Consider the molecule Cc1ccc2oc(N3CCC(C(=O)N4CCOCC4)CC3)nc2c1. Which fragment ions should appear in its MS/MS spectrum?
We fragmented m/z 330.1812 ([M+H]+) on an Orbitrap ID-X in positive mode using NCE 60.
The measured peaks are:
INTENSE (over 30%): 161.0708 [C9H9N2O+]
MODERATE (5 to 30%): 70.0286 [C3H4NO+], 88.0755 [C4H10NO+], 114.0548 [C5H8NO2+], 182.1175 [C10H16NO2+], 187.0865 [C11H11N2O+], 215.1179 [C13H15N2O+]
FAINT (up to 5%): 55.0541 [C4H7+], 67.0541 [C5H7+], 148.0629 [C8H8N2O+], 243.1125 [C14H15N2O2+]
